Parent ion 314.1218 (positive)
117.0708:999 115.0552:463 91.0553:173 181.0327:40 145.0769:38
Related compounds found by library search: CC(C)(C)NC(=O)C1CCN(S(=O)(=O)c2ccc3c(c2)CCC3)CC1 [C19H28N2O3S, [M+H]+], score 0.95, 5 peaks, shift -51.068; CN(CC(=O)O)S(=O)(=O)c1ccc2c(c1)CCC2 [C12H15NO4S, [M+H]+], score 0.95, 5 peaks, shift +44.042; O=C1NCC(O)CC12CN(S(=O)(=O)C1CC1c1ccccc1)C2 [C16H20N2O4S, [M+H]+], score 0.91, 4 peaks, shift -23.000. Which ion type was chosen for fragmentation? [M+H]+. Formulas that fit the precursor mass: C18H19NO2S (+2.8 ppm), C10H23N3O4S2 (+4.9 ppm), C13H17F2N5S (-8.8 ppm), C7H16F5N5O3 (-9.0 ppm); 41 CHNOPSFCl formulas within 10 ppm. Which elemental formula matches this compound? C18H19NO2S. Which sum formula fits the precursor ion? C18H20NO2S+. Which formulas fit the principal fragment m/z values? 181.0327 C9H9O2S+, 117.0708 C9H9+, 115.0552 C9H7+, 91.0553 C7H7+. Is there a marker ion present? 91.0553 = benzyl/tropylium. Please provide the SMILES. O=S(=O)(NCC1Cc2ccccc21)c1ccc2c(c1)CCC2. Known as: N-({bicyclo[4.2.0]octa-1,3,5-trien-7-yl}methyl)-2,3-dihydro-1H-indene-5-sulfonamide. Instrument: Bruker timsTOF Pro 2. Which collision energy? 40 eV. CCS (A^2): 172.6.
